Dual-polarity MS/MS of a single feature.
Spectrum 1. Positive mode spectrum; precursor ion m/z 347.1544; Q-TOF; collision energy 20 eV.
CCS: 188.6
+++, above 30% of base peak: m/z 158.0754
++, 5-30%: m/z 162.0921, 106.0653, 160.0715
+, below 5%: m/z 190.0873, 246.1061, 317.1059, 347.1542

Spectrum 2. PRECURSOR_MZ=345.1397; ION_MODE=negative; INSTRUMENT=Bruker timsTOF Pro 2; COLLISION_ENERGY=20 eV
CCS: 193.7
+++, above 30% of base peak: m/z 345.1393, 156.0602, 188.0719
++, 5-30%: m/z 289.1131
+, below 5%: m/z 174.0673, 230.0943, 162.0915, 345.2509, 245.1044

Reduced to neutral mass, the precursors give 346.1471 from 347.1544 as [M+H]+, 346.1470 from 345.1397 as [M-H]-.
1. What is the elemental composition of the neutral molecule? C17H22N4O2S
2. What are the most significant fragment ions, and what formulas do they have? from the [M-H]- precursor, 289.1131 C14H17N4OS-; 188.0719 C11H10NO2-; 156.0602 C6H10N3S-
3. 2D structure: CCC(=O)NC(C(=O)Nc1nnc(CC(C)C)s1)c1ccccc1
